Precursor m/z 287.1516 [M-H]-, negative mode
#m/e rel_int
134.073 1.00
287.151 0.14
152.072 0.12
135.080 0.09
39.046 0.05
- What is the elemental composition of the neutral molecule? C15H20N4O2
- Product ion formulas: 152.072 C8H10NO2-; 134.073 C7H8N3-
- RDB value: 8
- What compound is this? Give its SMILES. O=C(CCCNC(=O)C1CC1)Nc1cnc(C2CC2)nc1
- Name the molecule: 4-(cyclopropylformamido)-N-(2-cyclopropylpyrimidin-5-yl)butanamide
- MS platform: Bruker timsTOF Pro 2
- CE: 20 eV
- CCS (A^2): 198.1
